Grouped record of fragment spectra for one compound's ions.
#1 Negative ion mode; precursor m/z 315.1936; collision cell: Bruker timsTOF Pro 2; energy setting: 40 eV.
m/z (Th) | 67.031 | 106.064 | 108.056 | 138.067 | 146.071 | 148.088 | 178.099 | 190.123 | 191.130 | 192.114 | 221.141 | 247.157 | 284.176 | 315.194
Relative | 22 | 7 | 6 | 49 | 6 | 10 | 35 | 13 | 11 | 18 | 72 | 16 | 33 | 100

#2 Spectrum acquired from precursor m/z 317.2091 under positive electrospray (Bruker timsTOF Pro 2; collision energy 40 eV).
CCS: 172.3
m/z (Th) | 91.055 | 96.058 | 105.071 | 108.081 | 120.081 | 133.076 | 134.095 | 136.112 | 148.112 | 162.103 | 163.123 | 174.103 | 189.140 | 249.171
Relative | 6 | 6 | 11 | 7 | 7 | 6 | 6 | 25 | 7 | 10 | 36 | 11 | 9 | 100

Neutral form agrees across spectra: 316.2009 from 315.1936 as [M-H]-; 316.2018 from 317.2091 as [M+H]+.
Which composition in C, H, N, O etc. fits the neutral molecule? C16H24N6O. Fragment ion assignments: from the [M-H]- precursor, 284.176 C15H20N6-, 221.141 C11H17N4O-, 178.099 C9H12N3O-, 138.067 C6H8N3O-, 67.031 C3H3N2-. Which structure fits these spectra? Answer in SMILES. COCc1n[nH]c(C2CN(CCn3ccnc3)CC2C2CC2)n1. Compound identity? 5-[(3R,4R)-4-cyclopropyl-1-[2-(1H-imidazol-1-yl)ethyl]pyrrolidin-3-yl]-3-(methoxymethyl)-1H-1,2,4-triazole.
